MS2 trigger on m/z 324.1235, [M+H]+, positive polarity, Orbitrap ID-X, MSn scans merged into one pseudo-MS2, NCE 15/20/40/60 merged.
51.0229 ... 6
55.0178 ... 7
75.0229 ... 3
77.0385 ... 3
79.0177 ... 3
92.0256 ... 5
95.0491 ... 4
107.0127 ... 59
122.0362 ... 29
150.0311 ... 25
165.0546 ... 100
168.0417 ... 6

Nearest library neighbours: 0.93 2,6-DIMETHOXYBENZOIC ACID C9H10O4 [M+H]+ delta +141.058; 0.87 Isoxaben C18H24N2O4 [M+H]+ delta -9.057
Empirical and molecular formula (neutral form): C19H17NO4
Notable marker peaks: 77.0385 = phenyl
Tentative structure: COc1cccc(OC)c1C(=O)Oc1cccc2ccc(C)nc12
Identify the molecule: GNF-Pf-1456
